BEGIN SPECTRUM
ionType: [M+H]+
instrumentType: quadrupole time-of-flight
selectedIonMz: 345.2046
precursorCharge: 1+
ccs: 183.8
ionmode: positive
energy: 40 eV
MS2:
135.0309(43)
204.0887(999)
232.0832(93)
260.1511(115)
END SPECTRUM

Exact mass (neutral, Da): 344.1961. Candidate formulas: C17H24N6O2 (+3.6 ppm), C18H29FO5 (-7.5 ppm), C16H28N2O6 (+7.5 ppm), C14H30F2N2O3S (+8.1 ppm); 35 CHNOPSFCl formulas within 10 ppm. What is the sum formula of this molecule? C17H24N6O2. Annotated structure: CC(C)(C)n1ncc2c(=O)[nH]c(N3CCCC3C(=O)NC3CC3)nc21.
